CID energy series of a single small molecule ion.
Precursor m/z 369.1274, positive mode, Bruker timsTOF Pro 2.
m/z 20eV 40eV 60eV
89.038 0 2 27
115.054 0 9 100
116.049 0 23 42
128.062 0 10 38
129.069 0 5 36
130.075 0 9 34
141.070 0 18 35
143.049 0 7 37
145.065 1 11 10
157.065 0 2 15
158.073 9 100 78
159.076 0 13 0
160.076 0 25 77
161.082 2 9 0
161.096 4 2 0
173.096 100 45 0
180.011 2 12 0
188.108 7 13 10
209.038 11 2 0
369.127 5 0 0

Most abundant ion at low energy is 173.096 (C12H13O+); at high energy it is 115.054 (C9H7+).
Precursor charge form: [M+H]+
Give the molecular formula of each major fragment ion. 209.038 C9H9N2O2S+, 188.108 C12H14NO+, 180.011 C8H6NO2S+, 173.096 C12H13O+, 160.076 C10H10NO+, 158.073 C11H10O+, 157.065 C11H9O+, 145.065 C10H9O+
From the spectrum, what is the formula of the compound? C20H20N2O3S
Write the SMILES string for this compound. COc1ccc2c(c1)C1(CC1)CN(S(=O)(=O)c1cccc(C)c1C#N)C2
